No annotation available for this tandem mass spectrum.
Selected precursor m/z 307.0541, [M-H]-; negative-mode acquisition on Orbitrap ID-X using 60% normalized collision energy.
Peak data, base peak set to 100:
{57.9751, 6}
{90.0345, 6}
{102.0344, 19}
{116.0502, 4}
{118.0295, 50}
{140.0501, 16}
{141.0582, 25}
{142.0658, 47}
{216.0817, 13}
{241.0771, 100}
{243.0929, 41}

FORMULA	C17H12N2O2S
SMILES	N#Cc1ccc(S(=O)(=O)Nc2cccc3ccccc23)cc1
